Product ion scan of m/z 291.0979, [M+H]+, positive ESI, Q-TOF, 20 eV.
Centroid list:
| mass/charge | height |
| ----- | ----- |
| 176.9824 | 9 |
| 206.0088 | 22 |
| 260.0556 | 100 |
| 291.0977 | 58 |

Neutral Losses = CH5N (methylamine) to 260.0556
Formula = C12H16F2N2O2S
Smiles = c1c(S(=O)(=O)N2CCCC(NC)C2)ccc(F)c1F
